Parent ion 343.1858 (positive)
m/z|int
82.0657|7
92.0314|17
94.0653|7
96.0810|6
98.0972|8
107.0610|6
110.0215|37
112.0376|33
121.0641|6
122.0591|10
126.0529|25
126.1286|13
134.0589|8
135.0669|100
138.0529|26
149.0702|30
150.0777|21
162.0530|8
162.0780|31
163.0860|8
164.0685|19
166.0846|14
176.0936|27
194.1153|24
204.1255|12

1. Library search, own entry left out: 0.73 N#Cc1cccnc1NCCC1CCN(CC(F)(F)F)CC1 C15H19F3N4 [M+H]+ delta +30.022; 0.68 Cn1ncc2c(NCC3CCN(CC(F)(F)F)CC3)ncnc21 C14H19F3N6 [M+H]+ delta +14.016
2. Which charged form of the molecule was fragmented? [M+H]+
3. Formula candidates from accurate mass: C15H21F3N6 (+1.6 ppm), C12H23ClN10 (-3.1 ppm), C10H24F2N8OS (+6.8 ppm); 43 CHNOPSFCl formulas within 10 ppm
4. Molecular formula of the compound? C15H21F3N6
5. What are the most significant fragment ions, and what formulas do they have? 162.0780 C7H8N5+, 149.0702 C6H7N5+, 135.0669 C6H7N4+, 112.0376 C3H5F3N+, 110.0215 C3H3F3N+
6. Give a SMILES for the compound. Cc1nnc2ccc(NCCC3CCN(CC(F)(F)F)CC3)nn12
7. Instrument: Bruker timsTOF Pro 2
8. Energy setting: 60 eV
9. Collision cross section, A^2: 177.3
